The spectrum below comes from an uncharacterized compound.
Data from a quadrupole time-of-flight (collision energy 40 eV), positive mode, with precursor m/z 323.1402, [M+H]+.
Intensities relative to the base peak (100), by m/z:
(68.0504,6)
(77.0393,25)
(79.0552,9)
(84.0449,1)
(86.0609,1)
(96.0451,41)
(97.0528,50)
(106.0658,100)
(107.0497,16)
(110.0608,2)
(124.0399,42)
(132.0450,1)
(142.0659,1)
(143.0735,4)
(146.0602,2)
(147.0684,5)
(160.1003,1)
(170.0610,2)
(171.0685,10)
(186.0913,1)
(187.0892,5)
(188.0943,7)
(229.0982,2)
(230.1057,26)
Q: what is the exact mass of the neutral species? 322.1317. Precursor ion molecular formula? C19H19N2O3+. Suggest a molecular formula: C19H18N2O3. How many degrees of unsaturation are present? 12. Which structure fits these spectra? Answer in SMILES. Cc1nc(C)c(C(=O)Nc2ccc(COc3ccccc3)cc2)o1.
